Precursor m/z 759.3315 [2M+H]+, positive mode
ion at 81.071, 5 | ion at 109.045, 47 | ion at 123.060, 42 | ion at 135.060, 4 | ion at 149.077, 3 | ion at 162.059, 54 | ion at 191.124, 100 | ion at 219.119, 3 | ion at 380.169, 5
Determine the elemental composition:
C20H26FNO3S
What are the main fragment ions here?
380.169 C20H27FNO3S+; 162.059 C6H12NO2S+; 135.060 C9H8F+; 123.060 C8H8F+; 109.045 C7H6F+; 81.071 C6H9+
Marker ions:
109.045 = fluorobenzyl
functional_groups:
amide; sulfone; benzene ring; pyrrolidine; aryl fluoride
Candidate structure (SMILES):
O=C(N1CC2CCS(=O)(=O)C2C1)C1(Cc2cccc(F)c2)CCCCC1
MS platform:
Bruker timsTOF Pro 2
Collision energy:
60 eV
CCS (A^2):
253.5
